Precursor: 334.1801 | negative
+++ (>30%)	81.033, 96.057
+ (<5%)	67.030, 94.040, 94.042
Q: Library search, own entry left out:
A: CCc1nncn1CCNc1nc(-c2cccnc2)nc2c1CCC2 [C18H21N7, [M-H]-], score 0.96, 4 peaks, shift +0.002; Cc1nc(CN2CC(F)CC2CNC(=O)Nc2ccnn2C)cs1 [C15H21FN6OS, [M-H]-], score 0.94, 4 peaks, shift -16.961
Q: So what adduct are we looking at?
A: [M-H]-
Q: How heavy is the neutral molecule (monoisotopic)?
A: 335.1870
Q: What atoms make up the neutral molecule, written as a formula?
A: C15H22FN7O
Q: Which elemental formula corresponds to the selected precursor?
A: C15H21FN7O-
Q: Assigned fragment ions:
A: 96.057 C4H6N3-, 94.040 C4H4N3-
Q: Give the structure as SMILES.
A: Cn1cc(CN2CC(F)CC2CNC(=O)Nc2ccnn2C)cn1
Q: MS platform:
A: Bruker timsTOF Pro 2
Q: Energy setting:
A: 60 eV
Q: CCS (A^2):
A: 176.4
